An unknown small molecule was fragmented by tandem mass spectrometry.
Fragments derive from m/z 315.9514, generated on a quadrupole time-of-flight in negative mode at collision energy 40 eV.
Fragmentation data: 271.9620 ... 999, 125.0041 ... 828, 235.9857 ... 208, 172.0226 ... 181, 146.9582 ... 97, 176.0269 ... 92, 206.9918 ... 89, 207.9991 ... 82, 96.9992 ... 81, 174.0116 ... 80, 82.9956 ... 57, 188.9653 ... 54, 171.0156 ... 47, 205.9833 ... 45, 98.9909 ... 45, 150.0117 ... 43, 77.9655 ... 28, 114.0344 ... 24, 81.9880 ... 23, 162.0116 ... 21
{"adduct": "[M-H]-", "neutral_mass": "316.9583", "precursor_ion": "C11H7ClNO4S2-", "fragments": "271.9620 C10H7ClNO2S2-, 235.9857 C10H6NO2S2-, 146.9582 C4H3O2S2-", "neutral_losses": "CO2 (carbon dioxide) to 271.9620", "formula": "C11H8ClNO4S2", "rdbe": "8", "groups": "carboxylic acid, aniline nitrogen, sulfonamide, benzene ring, thiophene, aryl chloride", "smiles": "O=C(O)c1c(Cl)cccc1NS(=O)(=O)c1ccsc1", "name": "2-chloro-6-(thiophene-3-sulfonamido)benzoic acid"}
